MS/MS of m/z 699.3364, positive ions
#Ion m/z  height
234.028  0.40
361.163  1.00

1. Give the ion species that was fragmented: [2M+Na]+
2. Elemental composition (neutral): C19H22N4O2
3. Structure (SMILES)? C1C(C)C1CN(C(=O)c1c[nH]n2c1nc(=O)c1ccccc12)C(C)C
4. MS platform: Bruker timsTOF Pro 2
5. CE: stepped 20/40/60 eV
6. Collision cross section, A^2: 268.2
